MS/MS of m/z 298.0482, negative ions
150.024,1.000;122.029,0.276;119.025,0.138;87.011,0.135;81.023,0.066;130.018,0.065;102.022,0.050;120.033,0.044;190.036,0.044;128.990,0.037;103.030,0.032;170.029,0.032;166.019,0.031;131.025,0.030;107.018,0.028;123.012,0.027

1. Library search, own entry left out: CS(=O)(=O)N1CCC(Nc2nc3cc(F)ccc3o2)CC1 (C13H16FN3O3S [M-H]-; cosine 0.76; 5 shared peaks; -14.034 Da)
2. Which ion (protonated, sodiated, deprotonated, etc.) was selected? [M-H]-
3. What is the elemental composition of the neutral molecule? C9H12F3N3O3S
4. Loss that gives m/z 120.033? C3H7F3NO2S
5. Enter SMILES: CN(C)S(=O)(=O)c1c[nH]c(C(=O)NCC(F)(F)F)c1
6. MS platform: Bruker timsTOF Pro 2
7. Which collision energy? 60 eV
8. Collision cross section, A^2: 159.9
